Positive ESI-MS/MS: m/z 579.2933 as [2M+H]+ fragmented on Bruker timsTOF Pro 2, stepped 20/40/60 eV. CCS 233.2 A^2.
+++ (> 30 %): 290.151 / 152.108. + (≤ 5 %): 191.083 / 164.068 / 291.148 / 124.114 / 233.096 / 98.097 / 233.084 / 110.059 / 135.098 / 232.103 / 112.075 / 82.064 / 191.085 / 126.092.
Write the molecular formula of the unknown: C15H19N3O3. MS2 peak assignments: 290.151 C15H20N3O3+, 191.083 C10H11N2O2+, 152.108 C9H14NO+. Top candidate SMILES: O=C(c1ccon1)N1CCC2C(CCC(=O)N2C2CC2)C1. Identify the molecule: 1-cyclopropyl-6-(1,2-oxazole-3-carbonyl)-decahydro-1,6-naphthyridin-2-one.
